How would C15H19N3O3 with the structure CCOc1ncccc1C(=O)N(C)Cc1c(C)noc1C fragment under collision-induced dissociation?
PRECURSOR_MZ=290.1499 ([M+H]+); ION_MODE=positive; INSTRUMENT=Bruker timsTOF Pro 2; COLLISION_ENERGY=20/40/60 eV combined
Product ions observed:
Major [30-100%] at m/z 68.0497	110.0606	122.0242	150.0556	153.0666.
Moderate [5-30%] at m/z 94.0292	135.0559	181.0978.
